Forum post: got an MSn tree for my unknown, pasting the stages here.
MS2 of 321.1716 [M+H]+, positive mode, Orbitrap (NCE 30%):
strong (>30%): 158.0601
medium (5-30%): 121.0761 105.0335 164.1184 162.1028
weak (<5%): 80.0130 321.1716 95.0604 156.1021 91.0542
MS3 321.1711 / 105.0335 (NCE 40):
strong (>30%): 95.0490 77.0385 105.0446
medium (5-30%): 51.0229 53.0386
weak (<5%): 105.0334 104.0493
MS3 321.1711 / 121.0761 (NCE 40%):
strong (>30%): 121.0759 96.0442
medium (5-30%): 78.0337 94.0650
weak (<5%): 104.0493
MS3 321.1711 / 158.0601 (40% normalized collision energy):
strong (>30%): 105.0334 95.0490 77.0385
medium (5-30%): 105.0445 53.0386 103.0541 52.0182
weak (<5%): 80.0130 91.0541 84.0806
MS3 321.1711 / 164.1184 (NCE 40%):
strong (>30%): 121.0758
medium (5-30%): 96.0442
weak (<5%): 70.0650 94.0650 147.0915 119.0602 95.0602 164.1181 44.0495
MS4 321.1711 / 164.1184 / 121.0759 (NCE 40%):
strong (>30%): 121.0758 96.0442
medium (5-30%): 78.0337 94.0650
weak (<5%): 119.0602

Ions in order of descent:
C19H21N4O+, minus C12H12N2O gives C7H9N2+
C19H21N4O+, minus C9H13N3 gives C10H8NO+
C19H21N4O+, minus C10H7NO gives C9H14N3+, minus C2H5N gives C7H9N2+
{"formula": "C19H20N4O", "name": "1-[(5-PHENYL-1,2-OXAZOL-4-YL)METHYL]-4-(PYRIDIN-2-YL)PIPERAZINE", "smiles": "c1ccc(-c2oncc2CN2CCN(c3ccccn3)CC2)cc1"}
